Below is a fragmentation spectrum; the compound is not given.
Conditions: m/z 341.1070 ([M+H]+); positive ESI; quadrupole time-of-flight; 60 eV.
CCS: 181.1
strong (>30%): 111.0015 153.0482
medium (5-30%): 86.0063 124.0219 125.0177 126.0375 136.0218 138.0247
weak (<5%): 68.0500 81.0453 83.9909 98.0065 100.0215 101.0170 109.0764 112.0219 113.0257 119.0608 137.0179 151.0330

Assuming [M+H]+, what neutral mass results? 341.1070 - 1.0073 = 340.0997 Da.
Of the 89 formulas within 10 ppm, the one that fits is C17H16N4O2S (+1.0 ppm, RDBE 12).
Interpreting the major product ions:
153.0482 C7H9N2S+, loss of C10H8N2O2
138.0247 C6H6N2S+, loss of C11H11N2O2
126.0375 C6H8NS+, loss of C11H9N3O2
111.0015 C4H3N2S+, loss of C13H14N2O2
86.0063 C3H4NS+, loss of C14H13N3O2
Substructure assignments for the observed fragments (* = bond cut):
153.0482 *C1CCCN1c1nccs1
138.0247 *CCCN(*)c1nccs1
111.0015 *CN(*)c1nccs1
86.0063 *c1nccs1
Record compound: 3-(2,3-dihydro-1-benzofuran-5-yl)-5-[1-(1,3-thiazol-2-yl)pyrrolidin-2-yl]-1,2,4-oxadiazole [C17H16N4O2S] c1csc(N2CCCC2c2nc(-c3ccc4c(c3)CCO4)no2)n1
Without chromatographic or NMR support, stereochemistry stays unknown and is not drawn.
